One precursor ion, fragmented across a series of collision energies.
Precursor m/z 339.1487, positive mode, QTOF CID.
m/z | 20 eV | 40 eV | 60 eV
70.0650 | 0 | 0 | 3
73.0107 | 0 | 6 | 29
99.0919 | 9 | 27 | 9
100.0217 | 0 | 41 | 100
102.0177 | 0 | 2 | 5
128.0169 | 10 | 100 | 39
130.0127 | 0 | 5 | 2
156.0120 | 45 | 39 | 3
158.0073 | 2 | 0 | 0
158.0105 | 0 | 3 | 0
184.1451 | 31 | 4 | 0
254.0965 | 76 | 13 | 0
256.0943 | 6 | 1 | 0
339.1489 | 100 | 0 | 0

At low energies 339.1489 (C15H23N4O3S+) dominates the spectrum; 100.0217 (C4H6NS+) does so at high energies.
ADDUCT	[M+H]+
FORMULA	C15H22N4O3S
SMILES	Cc1csc(=O)n1CC(=O)N1CCN(CC(=O)NC2CC2)CC1
NAME	N-cyclopropyl-2-{4-[2-(4-methyl-2-oxo-2,3-dihydro-1,3-thiazol-3-yl)acetyl]piperazin-1-yl}acetamide
